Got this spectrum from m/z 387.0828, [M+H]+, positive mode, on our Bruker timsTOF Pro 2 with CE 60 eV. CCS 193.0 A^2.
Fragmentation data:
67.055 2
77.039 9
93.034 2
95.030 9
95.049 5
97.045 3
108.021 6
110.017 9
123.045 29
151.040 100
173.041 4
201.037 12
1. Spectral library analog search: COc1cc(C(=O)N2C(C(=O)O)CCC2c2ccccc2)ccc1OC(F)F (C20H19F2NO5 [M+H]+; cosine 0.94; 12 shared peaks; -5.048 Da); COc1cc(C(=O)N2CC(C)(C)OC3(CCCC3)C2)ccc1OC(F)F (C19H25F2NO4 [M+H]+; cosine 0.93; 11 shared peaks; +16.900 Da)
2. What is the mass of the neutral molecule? 386.0748
3. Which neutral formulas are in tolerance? C16H16F2N2O5S (+1.9 ppm), C12H23N2O6PS2 (+5.2 ppm), C14H13ClF6N4 (+5.8 ppm), C17H17F2O6P (+6.3 ppm); 198 CHNOPSFCl formulas within 10 ppm
4. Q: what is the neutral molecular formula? C16H16F2N2O5S
5. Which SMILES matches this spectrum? CCOC(=O)c1sc(NC(=O)c2ccc(OC(F)F)c(OC)c2)nc1C
